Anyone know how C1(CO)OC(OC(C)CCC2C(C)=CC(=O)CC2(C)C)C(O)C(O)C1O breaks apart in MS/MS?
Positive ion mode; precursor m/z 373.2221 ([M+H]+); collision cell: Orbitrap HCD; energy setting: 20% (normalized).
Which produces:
below 5%: [121.1013 [C9H13+], 137.0962 [C9H13O+], 151.1483 [C11H19+], 149.1326 [C11H17+], 123.0805 [C8H11O+], 85.0284 [C4H5O2+]]
5-30%: [119.0857 [C9H11+], 133.1014 [C10H13+], 95.0856 [C7H11+]]
above 30% of base peak: [211.1696 [C13H23O2+], 193.1589 [C13H21O+], 135.1169 [C10H15+], 175.1485 [C13H19+], 109.1012 [C8H13+]]
